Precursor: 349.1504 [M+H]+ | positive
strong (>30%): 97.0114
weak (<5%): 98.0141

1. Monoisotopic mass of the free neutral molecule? 348.1420
2. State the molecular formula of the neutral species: C17H21FN4OS
3. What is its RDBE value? 9
4. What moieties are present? amide; tertiary amine; pyrrolidine; thiophene; pyrimidine
5. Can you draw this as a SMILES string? Cc1ncc(C(=O)NCC2CC(F)CN2Cc2cccs2)c(C)n1
6. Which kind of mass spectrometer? Bruker timsTOF Pro 2
7. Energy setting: 40 eV
